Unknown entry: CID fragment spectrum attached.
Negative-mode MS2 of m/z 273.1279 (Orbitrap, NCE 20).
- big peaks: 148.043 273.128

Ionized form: [M-H]-. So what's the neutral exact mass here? 274.1351. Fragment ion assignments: 148.043 C5H10NO2S-. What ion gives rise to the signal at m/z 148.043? C5H10NO2S-. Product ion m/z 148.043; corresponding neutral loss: C7H11NO. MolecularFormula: C12H22N2O3S. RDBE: 3. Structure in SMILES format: O=C(NCC1CCCC1)NS(=O)(=O)C1CCCC1.
